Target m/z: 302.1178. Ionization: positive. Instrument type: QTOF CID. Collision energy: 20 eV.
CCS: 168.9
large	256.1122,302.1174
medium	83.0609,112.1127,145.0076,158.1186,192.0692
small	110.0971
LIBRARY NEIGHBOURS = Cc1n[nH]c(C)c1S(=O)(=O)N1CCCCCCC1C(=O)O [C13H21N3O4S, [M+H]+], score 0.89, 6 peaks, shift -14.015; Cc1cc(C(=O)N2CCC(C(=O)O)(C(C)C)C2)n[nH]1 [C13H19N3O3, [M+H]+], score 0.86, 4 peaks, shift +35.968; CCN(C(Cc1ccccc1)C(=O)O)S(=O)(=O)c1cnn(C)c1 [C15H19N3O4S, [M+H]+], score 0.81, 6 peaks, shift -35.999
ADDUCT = [M+H]+
FORMULA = C12H19N3O4S
PRECURSOR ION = C12H20N3O4S+
SMILES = Cc1[nH]ncc1S(=O)(=O)N1CCCCCCC1C(=O)O
